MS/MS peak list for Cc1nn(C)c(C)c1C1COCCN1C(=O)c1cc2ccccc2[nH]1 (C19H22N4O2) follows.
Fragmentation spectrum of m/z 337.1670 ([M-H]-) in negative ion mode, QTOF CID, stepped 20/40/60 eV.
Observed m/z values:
337.1684 46
160.0403 47
136.0628 5
116.0498 100
Ion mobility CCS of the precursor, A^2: 196.8
